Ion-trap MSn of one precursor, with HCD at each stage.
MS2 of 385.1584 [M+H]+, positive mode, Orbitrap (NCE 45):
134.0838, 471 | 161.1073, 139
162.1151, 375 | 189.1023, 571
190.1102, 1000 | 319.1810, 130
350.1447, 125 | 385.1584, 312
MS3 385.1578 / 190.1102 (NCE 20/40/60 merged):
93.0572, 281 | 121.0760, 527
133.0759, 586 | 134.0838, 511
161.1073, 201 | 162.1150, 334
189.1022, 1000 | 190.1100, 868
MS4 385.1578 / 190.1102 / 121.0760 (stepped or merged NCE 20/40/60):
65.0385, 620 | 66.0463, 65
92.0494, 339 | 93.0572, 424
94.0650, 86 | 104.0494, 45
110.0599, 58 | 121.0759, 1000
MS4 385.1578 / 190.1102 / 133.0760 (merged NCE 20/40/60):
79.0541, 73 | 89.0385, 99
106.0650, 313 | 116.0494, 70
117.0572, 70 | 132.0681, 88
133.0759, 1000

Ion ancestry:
C21H25N2O3S+, minus C10H11O2S gives C11H14N2O+, minus C4H5O gives C7H9N2+
C21H25N2O3S+, minus C10H11O2S gives C11H14N2O+, minus C3H5O gives C8H9N2+
formula	C21H24N2O3S
smiles	O=C1CCCCN1c1cccc(NS(=O)(=O)c2ccc3c(c2)CCCC3)c1
